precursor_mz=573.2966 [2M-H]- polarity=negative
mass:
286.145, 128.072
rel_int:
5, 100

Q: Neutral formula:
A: C17H21NO3
Q: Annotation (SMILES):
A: O=C(O)C1CCCN(C(=O)Cc2ccc3c(c2)CCC3)C1
Q: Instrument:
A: Bruker timsTOF Pro 2
Q: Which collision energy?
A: 60 eV
Q: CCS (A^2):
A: 236.8
